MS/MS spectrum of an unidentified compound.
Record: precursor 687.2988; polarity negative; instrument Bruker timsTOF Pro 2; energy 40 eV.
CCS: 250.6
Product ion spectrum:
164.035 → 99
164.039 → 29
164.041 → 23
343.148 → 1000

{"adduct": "[2M-H]-", "fragments": "164.035 C8H6NO3-", "formula": "C19H21FN2O3", "groups": "amide; benzene ring; pyridine; pyrrolidine; aryl fluoride", "smiles": "Cc1cc(O)cc(=O)n1CC(=O)N1CCC(Cc2ccc(F)cc2)C1"}
